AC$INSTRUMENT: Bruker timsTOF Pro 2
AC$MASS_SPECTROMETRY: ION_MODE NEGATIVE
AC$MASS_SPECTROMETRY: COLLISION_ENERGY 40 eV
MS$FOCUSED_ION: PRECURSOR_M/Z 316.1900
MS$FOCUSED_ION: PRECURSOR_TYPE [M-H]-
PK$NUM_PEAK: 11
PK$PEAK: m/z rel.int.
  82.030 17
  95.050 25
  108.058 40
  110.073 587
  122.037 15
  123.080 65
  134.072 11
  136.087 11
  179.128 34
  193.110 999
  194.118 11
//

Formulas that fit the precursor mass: C15H23N7O (+2.7 ppm), C9H25F2N7O3 (-4.5 ppm), C19H27NO3 (-5.7 ppm), C10H23F4N7 (+6.8 ppm), C17H32ClNS (+9.1 ppm); 16 CHNOPSFCl formulas within 10 ppm
Which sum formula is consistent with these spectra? C15H23N7O
Annotated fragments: 193.110 C9H13N4O-; 110.073 C5H8N3-; 108.058 C5H6N3-
Tentative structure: Cc1cc(NC(=O)CN2CCn3c(nnc3C(C)C)C2)n(C)n1
Compound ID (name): N-(1,3-dimethyl-1H-pyrazol-5-yl)-2-[3-(propan-2-yl)-5H,6H,7H,8H-[1,2,4]triazolo[4,3-a]pyrazin-7-yl]acetamide
